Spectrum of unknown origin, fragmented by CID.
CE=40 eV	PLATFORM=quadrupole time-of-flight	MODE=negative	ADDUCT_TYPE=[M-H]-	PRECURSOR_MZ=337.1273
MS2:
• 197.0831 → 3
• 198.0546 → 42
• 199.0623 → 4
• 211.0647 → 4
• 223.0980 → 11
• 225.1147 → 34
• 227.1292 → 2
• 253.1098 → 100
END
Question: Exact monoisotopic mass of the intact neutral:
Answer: 338.1354
Question: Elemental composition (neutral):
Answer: C16H17F3N4O
Question: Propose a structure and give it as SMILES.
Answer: O=C(CC(F)(F)F)Nc1cccc(-c2nnc3n2CCCCC3)c1
Question: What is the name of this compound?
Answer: 3,3,3-trifluoro-N-(3-{5H,6H,7H,8H,9H-[1,2,4]triazolo[4,3-a]azepin-3-yl}phenyl)propanamide
